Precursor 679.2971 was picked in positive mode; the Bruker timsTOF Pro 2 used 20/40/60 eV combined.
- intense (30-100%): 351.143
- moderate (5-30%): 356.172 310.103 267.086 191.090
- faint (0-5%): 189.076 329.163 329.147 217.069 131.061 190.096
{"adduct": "[2M+Na]+", "formula": "C17H20N4O3", "fragments": "351.143 C17H20N4NaO3+; 191.090 C7H12N4NaO+", "smiles": "C=CCOc1ccccc1C(=O)NCc1nnc(C2CCOC2)[nH]1"}
